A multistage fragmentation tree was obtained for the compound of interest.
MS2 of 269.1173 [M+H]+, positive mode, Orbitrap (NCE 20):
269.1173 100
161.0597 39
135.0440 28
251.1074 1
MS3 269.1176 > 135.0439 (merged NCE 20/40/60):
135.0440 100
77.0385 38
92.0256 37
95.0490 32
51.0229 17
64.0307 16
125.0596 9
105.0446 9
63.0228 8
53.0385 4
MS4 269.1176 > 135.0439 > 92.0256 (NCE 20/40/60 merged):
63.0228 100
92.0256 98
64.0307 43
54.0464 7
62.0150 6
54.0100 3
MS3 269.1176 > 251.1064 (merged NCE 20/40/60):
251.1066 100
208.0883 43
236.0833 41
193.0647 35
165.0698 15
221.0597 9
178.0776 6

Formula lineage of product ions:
C17H17O3+ -(C9H10O)-> C8H7O2+ -(C2H3O)-> C6H4O+
C17H17O3+ -(H2O)-> C17H15O2+
1. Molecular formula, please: C17H16O3
2. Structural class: Linear 1,3-diarylpropanoids / Chalcones and dihydrochalcones
3. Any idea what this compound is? 4,4'-Dimethoxychalcone
4. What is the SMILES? COc1ccc(C=CC(=O)c2ccc(OC)cc2)cc1
